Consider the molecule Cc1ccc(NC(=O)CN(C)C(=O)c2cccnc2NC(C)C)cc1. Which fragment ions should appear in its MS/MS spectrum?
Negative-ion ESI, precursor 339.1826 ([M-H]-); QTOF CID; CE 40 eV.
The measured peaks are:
LOW ABUNDANCE [below 5%] at m/z 133.078,178.135.
LESS ABUNDANT [5-30%] at m/z 119.062,135.092,162.067,163.087,189.091,268.146.
ABUNDANT [above 30% of base peak] at m/z 93.047,106.067,132.034,147.056,177.103,191.107,204.115,206.130.
